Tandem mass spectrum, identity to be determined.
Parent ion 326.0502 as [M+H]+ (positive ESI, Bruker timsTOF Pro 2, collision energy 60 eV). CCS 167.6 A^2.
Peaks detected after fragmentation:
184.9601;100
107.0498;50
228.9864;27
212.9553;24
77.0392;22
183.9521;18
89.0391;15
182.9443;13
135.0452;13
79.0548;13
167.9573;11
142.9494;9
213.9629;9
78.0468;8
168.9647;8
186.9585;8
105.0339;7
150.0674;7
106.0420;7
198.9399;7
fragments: 228.9864 C9H10BrO2+, 184.9601 C7H6BrO+, 107.0498 C7H7O+
diagnostic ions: 107.0498 = hydroxybenzyl; 77.0392 = phenyl
formula: C13H16BrN3O2
groups: methoxy, secondary amine, benzene ring, pyrazole, aryl bromide
smiles: COc1cc(Br)c(CNCc2cc[nH]n2)cc1OC
name: [(2-bromo-4,5-dimethoxyphenyl)methyl][(1H-pyrazol-3-yl)methyl]amine
